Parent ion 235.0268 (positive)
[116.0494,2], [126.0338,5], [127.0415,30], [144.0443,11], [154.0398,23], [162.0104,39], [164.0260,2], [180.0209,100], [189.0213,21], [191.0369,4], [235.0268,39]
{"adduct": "[M+H]+", "neutral_mass": "234.0196", "formula": "C11H7ClN2O2", "precursor_ion": "C11H8ClN2O2+", "neutral_losses": "CO2 (carbon dioxide) to 191.0369; CH2O2 (formic acid (or H2O + CO)) to 189.0213", "smiles": "O=C(O)c1cc(-c2ccccc2Cl)ncn1", "instrument": "Orbitrap ID-X", "collision_energy": "merged NCE 20/30/60"}
